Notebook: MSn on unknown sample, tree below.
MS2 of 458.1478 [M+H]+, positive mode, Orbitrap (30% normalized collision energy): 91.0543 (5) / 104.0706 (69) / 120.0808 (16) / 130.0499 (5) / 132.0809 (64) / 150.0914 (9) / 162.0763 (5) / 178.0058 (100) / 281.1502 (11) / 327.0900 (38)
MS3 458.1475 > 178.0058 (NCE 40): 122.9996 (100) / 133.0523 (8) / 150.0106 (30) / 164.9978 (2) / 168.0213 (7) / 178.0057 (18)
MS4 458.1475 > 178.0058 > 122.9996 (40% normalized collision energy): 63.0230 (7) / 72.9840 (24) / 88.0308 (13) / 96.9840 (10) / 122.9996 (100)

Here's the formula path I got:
C23H25ClN3O5+ -(C14H20N2O4)-> C9H5ClNO+ -(C2HNO)-> C7H4Cl+
Deduce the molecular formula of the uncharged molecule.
C23H24ClN3O5
Identify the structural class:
Organoheterocyclic compounds > Indoles and derivatives > Indolecarboxylic acids and derivatives
Connectivity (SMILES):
O=C(NC(Cc1ccccc1)C(O)C(=O)N1CC(O)C(O)C1)c1cc2cc(Cl)ccc2[nH]1
Title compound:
Ingliforib
